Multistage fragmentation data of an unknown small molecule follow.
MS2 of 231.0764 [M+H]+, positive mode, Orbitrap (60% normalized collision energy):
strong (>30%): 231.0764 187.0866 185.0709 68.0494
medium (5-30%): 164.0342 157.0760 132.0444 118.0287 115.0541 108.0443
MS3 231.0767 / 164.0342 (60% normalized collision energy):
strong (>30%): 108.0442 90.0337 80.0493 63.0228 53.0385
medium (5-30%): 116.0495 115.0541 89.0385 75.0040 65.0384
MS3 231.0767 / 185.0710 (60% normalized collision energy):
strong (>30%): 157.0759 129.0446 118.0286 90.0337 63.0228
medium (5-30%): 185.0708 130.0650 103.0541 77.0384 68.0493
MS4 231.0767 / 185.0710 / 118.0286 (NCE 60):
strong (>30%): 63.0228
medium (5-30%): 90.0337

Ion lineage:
C12H11N2O3+, minus CH2O2 gives C11H9N2O+
{"formula": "C12H10N2O3", "smiles": "n1c2n(c(=O)c3ccc(C(=O)O)cc13)CCC2"}
